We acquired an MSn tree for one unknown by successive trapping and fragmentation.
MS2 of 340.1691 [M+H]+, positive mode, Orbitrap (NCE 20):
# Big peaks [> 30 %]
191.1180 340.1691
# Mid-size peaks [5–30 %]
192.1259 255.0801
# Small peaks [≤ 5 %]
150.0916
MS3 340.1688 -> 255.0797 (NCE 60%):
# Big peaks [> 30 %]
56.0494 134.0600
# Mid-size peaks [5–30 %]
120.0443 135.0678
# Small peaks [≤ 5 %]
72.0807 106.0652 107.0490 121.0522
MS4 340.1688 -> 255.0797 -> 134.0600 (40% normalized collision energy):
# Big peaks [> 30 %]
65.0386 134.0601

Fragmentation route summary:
C16H26N3O3S+ -(C5H11N)-> C11H15N2O3S+ -(C3H7NO2S)-> C8H8NO+
Q: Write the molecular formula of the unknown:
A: C16H25N3O3S
Q: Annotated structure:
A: COc1ccccc1N1CCN(S(=O)(=O)N2CCC(C)C2)CC1
